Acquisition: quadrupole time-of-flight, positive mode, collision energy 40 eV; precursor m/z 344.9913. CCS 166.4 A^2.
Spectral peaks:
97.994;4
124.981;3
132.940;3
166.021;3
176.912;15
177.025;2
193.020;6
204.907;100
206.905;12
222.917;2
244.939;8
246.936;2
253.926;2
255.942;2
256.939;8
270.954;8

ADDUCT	[M+H]+
FORMULA	C12H13BrN2O3S
NAME	ethyl 5-bromo-2-(hex-5-ynamido)-1,3-thiazole-4-carboxylate
SMILES	C#CCCCC(=O)Nc1nc(C(=O)OCC)c(Br)s1
